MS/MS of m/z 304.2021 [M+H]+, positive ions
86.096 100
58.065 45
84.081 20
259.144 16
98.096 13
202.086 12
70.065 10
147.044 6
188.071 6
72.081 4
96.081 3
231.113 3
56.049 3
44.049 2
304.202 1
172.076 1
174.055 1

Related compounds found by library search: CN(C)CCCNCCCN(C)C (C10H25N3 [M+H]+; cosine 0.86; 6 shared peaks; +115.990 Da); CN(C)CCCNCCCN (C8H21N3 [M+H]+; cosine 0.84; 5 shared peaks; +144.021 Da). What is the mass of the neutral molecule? 303.1947. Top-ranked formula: C17H25N3O2. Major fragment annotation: 86.096 C5H12N+, 84.081 C5H10N+, 58.065 C3H8N+. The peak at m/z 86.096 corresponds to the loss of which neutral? C12H14N2O2. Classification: Phenylpropanoids and polyketides / Coumarins and derivatives. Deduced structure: CN(C)CCCNCCCNc1cc(=O)oc2ccccc12. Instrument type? Orbitrap ID-X. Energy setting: 45% (normalized).
